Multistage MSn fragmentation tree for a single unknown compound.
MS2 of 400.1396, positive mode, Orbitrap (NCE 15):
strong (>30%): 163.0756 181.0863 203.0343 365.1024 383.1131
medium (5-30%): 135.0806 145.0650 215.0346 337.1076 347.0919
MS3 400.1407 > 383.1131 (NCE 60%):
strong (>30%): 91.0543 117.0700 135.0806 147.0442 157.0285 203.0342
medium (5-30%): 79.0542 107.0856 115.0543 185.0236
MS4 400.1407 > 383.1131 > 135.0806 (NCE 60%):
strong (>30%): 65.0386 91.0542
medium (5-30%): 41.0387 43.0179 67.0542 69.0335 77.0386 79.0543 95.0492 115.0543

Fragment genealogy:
C21H22NO7+ -(H3N)-> C21H19O7+ -(C12H8O6)-> C9H11O+
1. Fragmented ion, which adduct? [M+NH4]+
2. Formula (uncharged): C21H18O7
3. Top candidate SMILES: CC1=CC(CC2(C)OC2COc2c3occc3cc3ccc(=O)oc23)OC1=O
4. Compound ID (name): 2',3'-Epoxyindicolactone
